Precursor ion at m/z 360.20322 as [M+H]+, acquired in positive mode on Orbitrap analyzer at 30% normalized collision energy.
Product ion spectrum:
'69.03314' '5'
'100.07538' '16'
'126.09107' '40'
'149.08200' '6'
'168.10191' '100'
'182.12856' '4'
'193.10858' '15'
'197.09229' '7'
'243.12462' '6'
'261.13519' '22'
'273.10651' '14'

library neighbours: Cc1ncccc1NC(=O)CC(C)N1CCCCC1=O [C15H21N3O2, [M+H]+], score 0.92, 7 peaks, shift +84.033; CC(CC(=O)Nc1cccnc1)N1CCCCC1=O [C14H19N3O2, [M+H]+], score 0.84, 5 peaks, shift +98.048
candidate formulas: C18H25N5O3 (+0.6 ppm), C18H33NO2S2 (+1.9 ppm), C17H30ClN3O3 (-4.5 ppm); 21 CHNOPSFCl formulas within 5 ppm
formula: C18H25N5O3
rdbe: 9
smiles: Cc1cc2c(c(NC(=O)CC(C)N3CCCCC3=O)nn2C)c(=O)n1C
